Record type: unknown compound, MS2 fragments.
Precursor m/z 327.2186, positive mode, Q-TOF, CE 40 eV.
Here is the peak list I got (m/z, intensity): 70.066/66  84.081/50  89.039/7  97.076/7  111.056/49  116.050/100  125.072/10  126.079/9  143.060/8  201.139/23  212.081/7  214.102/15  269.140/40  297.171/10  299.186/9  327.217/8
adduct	[M+H]+
formula	C19H26N4O
smiles	CN(C)C1(c2nc(-c3cccc(CN4CCCCC4)c3)no2)CC1
